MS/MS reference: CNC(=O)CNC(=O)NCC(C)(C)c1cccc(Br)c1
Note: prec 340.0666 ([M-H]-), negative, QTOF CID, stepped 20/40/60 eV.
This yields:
# | m/z | Relative | Annotation
:--- | :--- | :--- | :---
1 | 87.0563 | 100 | C3H7N2O-
2 | 78.9190 | 37 | Br-
3 | 113.0356 | 27 | C4H5N2O2-
4 | 340.0664 | 24 | C14H19BrN3O2-
5 | 142.0619 | 4 | C5H8N3O2-
6 | 196.9968 | 4 | C9H10Br-
7 | 200.9678 | 2 | 
Ion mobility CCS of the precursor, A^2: 175.8
